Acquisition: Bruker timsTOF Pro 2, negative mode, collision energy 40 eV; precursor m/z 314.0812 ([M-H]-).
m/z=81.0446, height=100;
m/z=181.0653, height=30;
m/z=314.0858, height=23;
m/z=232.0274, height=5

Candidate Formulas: C15H14ClN5O (-0.7 ppm), C10H14ClF4N5 (+3.5 ppm), C9H18FN3O6S (-4.9 ppm), C21H11F2N (+8.0 ppm), C10H14FN7O2S (-9.2 ppm); 54 CHNOPSFCl formulas within 10 ppm
Formula: C15H14ClN5O
Precursor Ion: C15H13ClN5O-
Fragments: 81.0446 C4H5N2-
Groups: amide; benzene ring; pyrazole; aryl chloride
Name: N-[1-(4-chlorophenyl)-4-methyl-1H-pyrazol-3-yl]-1-methyl-1H-pyrazole-5-carboxamide
Smiles: Cc1cn(-c2ccc(Cl)cc2)nc1NC(=O)c1ccnn1C
